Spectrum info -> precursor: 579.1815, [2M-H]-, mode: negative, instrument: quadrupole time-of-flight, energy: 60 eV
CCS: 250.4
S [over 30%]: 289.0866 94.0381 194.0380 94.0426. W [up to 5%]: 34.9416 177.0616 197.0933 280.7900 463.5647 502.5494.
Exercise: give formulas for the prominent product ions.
289.0866 C14H14ClN4O-, 194.0380 C10H9ClNO-
Annotation, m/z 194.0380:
C10H9ClNO-
Which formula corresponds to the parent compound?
C14H15ClN4O
Rings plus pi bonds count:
9
Which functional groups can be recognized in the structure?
amide, benzene ring, aryl chloride
Resolved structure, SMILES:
c1c(Cl)cccc1C1CC1C(=O)NC(C)c1nc[nH]n1
Name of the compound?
rac-(1R,2R)-2-(3-chlorophenyl)-N-[1-(1H-1,2,4-triazol-3-yl)ethyl]cyclopropane-1-carboxamide
